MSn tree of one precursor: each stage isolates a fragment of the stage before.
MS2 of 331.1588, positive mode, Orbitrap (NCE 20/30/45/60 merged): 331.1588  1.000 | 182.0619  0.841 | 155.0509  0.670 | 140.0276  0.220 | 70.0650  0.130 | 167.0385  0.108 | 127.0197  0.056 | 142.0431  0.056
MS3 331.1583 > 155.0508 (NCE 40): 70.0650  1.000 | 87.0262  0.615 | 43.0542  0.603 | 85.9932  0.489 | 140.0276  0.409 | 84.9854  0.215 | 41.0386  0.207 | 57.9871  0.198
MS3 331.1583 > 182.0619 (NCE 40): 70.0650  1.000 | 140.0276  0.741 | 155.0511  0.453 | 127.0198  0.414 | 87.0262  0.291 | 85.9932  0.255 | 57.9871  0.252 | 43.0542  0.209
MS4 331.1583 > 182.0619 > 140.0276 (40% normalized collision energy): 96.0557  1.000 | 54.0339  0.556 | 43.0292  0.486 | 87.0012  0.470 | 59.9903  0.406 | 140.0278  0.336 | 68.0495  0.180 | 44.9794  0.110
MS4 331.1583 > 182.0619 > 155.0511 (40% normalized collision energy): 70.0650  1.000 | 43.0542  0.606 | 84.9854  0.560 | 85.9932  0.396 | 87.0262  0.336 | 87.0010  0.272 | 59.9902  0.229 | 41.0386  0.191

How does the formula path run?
C17H23N4OS+ -(C10H13O)-> C7H10N4S+ -(C2H4N)-> C5H6N3S+
C17H23N4OS+ -(C10H13O)-> C7H10N4S+ -(CHN)-> C6H9N3S+
{"adduct": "[M+H]+", "formula": "C17H22N4OS", "smiles": "CC(C)c1nnc2sc(COc3ccc(C(C)(C)C)cc3)nn12"}
